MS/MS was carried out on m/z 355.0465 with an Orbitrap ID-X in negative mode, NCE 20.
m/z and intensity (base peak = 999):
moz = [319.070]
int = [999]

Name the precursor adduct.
[M+Cl]-
What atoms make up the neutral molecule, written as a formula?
C16H11F3N2O2
Which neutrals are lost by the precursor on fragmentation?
ClH (hydrogen chloride) to 319.070
SMILES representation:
c1(C)ccc2oc(C(=O)Nc3ccc(C(F)(F)F)cc3)cc2n1
